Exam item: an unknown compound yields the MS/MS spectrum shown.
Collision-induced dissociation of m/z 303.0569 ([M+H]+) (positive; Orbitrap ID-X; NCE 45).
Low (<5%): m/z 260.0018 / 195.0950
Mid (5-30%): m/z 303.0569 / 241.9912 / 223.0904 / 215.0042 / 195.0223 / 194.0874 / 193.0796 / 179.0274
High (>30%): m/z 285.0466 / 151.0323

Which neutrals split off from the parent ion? H2O (water) to 285.0466
Empirical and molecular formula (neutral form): C11H15N2O4PS
Q: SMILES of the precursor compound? CC(C)Cc1sc(N)nc1-c1ccc(P(=O)(O)O)o1
